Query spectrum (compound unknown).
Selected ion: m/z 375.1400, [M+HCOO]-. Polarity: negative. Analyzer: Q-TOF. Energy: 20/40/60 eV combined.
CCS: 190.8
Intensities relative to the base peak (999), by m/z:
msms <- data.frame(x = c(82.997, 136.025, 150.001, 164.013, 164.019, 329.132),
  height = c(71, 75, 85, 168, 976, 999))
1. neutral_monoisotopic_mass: 330.1402
2. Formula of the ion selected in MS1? C19H23N2O4S-
3. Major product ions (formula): 329.132 C18H21N2O2S-; 164.019 C8H6NOS-; 150.001 C7H4NOS-
4. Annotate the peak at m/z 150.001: C7H4NOS-
5. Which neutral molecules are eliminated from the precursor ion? CH2O2 (formic acid from the adduct) to 329.132
6. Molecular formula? C18H22N2O2S
7. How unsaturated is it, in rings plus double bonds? 9
8. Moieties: amide; pyridine; thiophene
9. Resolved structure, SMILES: CC(NC(=O)Cn1ccc(=O)c2sccc21)C1CC2CCC1C2
